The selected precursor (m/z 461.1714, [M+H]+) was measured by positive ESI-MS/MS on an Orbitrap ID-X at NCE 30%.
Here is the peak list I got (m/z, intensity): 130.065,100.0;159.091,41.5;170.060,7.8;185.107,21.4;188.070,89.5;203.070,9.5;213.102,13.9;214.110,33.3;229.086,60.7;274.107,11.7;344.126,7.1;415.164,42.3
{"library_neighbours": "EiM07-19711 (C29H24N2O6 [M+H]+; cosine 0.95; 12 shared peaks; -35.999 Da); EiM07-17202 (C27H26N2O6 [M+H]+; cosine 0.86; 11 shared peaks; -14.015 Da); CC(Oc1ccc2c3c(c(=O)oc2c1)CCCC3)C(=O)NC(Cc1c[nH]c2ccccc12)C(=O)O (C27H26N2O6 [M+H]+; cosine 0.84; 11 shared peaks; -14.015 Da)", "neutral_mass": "460.1634", "formula": "C26H24N2O6", "precursor_ion": "C26H25N2O6+", "diagnostic_ions": "159.091 = tryptophan immonium; 130.065 = indolylmethyl (quinolinium)", "class": "Organic acids and derivatives > Carboxylic acids and derivatives", "smiles": "CC(Oc1ccc2c3c(c(=O)oc2c1)CCC3)C(=O)NC(Cc1c[nH]c2ccccc12)C(=O)O", "name": "EiM07-17155"}
